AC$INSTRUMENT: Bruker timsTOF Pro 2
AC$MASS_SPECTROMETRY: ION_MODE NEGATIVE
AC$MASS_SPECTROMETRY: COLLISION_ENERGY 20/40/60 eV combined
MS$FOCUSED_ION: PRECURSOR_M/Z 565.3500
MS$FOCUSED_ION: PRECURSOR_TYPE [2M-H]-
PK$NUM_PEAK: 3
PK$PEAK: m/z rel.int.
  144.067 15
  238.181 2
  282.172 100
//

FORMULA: C15H25NO4
FRAGMENTS: 282.172 C15H24NO4-; 144.067 C6H10NO3-
RDBE: 4
SMILES: C1(CC(=O)O)COCCN1C(=O)C1CCC(CC)CC1
